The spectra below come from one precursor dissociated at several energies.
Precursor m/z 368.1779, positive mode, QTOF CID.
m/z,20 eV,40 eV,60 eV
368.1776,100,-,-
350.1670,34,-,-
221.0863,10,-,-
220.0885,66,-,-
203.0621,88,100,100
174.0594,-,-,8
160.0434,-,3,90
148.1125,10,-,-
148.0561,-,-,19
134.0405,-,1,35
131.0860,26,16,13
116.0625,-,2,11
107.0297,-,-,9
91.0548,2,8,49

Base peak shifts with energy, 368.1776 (C21H23FN3O2+) first, then 203.0621 (C11H8FN2O+) at the top of the ramp.
Q: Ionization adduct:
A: [M+H]+
Q: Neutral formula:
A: C21H22FN3O2
Q: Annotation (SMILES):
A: Cc1cc(C(=O)NC(CCO)Cc2ccccc2)nn1-c1ccc(F)cc1
